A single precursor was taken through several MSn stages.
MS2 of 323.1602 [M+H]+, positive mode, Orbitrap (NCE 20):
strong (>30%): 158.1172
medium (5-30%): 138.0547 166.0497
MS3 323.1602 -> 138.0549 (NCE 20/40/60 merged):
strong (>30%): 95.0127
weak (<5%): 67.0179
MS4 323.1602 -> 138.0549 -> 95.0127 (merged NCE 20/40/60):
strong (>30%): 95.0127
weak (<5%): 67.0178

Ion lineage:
C16H23N2O5+ -(C9H15NO3)-> C7H8NO2+ -(C2H5N)-> C5H3O2+
FORMULA: C16H22N2O5
SMILES: CC(NC(=O)c1ccco1)C(=O)N1CCCC(CCC(=O)O)C1
